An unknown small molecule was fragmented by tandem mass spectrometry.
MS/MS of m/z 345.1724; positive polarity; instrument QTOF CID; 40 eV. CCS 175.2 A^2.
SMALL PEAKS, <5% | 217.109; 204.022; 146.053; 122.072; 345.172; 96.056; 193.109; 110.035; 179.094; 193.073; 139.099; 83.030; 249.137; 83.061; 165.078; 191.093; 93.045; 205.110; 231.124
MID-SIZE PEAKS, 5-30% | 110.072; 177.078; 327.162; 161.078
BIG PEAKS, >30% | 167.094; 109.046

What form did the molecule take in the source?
[M+H]+
MolecularFormula:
C18H21FN4O2
Functional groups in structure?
amide, lactam, benzene ring, pyrazole, aryl fluoride
Annotated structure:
CN1CCn2nc(NC(=O)C(C)CCc3ccc(F)cc3)cc2C1=O
Which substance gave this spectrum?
4-(4-fluorophenyl)-2-methyl-N-{5-methyl-4-oxo-4H,5H,6H,7H-pyrazolo[1,5-a]pyrazin-2-yl}butanamide
